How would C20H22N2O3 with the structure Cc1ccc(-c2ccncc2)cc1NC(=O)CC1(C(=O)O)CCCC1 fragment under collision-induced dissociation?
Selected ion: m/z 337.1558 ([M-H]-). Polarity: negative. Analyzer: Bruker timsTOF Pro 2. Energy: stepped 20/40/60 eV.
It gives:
strong (>30%): 183.093 [C12H11N2-] 337.156 [C20H21N2O3-]
medium (5-30%): 109.066 [C7H9O-] 153.056 [C8H9O3-] 319.146 [C20H19N2O2-]
weak (<5%): 107.050 [C7H7O-] 293.166 [C19H21N2O-]
